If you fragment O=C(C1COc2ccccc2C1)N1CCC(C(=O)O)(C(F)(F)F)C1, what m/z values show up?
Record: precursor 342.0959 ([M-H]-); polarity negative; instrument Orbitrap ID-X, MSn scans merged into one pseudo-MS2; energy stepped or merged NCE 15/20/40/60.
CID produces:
m/z	Abundance	Annotation
49.0082	0.03	C4H-
51.0239	0.03	C4H3-
68.9956	0.08	CF3-
78.0348	0.25	C5H4N-
98.0412	0.24
109.0271	0.05	C4H4F3-
131.0502	0.48	C9H7O-
133.0658	0.10	C9H9O-
159.0451	1.00	C10H7O2-
176.0716	0.03	C10H10NO2-
278.0993	0.86	C15H14F2NO2-
298.1057	0.18	C15H15F3NO2-
